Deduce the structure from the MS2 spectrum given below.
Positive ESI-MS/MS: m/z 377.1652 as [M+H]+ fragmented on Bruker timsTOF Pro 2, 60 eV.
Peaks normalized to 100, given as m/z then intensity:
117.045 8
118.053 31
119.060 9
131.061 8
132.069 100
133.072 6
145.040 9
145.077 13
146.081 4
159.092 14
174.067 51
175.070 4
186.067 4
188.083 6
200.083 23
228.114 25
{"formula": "C18H24N4O3S", "smiles": "O=C(c1cccc2nccn12)N1CCCC(S(=O)(=O)NC2CCCC2)C1"}
